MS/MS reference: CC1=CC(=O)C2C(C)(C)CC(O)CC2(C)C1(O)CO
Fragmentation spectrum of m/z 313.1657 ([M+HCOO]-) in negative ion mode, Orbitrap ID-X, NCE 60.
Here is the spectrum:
# INTENSE [above 30% of base peak]
44.9980 220.1098 222.1254
# MODERATE [5-30%]
122.0373 188.0839 204.1150 206.0943 237.1487
